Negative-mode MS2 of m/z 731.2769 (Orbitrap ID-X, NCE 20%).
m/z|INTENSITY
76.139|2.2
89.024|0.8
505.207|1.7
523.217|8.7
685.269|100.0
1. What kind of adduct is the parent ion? [M+HCOO]-
2. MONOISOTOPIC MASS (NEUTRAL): 686.2786
3. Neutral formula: C32H46O16
4. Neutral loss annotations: CH2O2 (formic acid from the adduct) to 685.269
5. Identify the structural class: Lignans, neolignans and related compounds > Lignan glycosides
6. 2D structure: C1(OCC(Cc2ccc(O)c(OC)c2)C(COC2OC(CO)C(O)C(O)C2O)Cc2ccc(O)c(OC)c2)OC(CO)C(O)C(O)C1O
7. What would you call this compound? Secoisolariciresinol diglucoside
8. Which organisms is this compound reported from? Linum usitatissimum
